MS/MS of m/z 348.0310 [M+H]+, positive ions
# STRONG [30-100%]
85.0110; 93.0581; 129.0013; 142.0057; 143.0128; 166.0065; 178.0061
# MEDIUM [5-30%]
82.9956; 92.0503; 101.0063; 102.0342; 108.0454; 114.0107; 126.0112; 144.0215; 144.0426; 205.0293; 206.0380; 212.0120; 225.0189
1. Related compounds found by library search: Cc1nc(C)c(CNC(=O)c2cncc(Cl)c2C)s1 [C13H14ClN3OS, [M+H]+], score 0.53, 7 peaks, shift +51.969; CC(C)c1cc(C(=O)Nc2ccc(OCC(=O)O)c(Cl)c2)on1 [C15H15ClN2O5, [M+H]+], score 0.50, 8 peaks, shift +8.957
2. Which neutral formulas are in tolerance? C13H14ClNO6S (+2.0 ppm), C10H11FN5O4PS (-4.7 ppm), C9H7ClF5N5O2 (+8.3 ppm), C15H7F6NS (+9.8 ppm); 120 CHNOPSFCl formulas within 10 ppm
3. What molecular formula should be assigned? C13H14ClNO6S
4. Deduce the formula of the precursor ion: C13H15ClNO6S+
5. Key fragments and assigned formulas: 178.0061 C9H5ClNO+, 166.0065 C8H5ClNO+, 142.0057 C6H5ClNO+
6. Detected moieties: carboxylic acid, amide, sulfone, benzene ring, aryl chloride
7. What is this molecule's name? 2-[2-chloro-4-(1,1-dioxo-1lambda6-thiolane-3-amido)phenoxy]acetic acid
8. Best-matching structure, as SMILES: O=C(O)COc1ccc(NC(=O)C2CCS(=O)(=O)C2)cc1Cl
9. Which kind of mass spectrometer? Bruker timsTOF Pro 2
10. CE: 60 eV
11. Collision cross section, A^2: 181.9
